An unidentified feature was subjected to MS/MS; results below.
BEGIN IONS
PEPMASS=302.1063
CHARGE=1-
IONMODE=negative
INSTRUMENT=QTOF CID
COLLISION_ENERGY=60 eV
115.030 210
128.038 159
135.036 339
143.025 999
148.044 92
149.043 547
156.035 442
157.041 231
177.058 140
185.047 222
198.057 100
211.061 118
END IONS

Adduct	[M-H]-
Formula	C14H14FN5O2
Smiles	c1(-c2nc[nH]n2)ccc(NC(=O)C2CCCC(=O)N2)c(F)c1
